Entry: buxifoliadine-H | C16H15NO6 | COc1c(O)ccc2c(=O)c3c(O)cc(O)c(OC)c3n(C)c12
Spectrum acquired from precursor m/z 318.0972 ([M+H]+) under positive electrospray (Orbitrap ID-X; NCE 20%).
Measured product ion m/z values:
303.0746 Th, 11
318.0979 Th, 100
